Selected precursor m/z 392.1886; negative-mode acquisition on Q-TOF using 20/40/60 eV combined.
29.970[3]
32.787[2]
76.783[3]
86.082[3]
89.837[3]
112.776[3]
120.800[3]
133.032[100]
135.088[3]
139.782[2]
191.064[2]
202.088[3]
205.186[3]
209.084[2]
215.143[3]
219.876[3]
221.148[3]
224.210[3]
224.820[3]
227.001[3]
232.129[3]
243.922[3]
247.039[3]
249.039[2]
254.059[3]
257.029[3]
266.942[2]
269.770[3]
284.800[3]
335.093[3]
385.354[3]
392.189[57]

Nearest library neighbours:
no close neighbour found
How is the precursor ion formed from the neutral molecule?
[M-H]-
Q: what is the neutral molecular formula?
C21H31NO4S
Peak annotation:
133.032 C5H9O2S-
Which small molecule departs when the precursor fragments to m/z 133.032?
C16H21NO2
Top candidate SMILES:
O=C(NCC1(CCO)CCCCC1)c1ccc(S(=O)(=O)C2CCCC2)cc1
